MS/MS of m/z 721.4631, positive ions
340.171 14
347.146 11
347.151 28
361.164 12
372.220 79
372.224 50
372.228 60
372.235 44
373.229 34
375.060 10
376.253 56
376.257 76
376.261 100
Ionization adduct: [2M+Na]+. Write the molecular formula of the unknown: C19H31N3O3. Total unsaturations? 6. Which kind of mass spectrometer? Bruker timsTOF Pro 2. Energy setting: 20 eV. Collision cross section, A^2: 264.3.
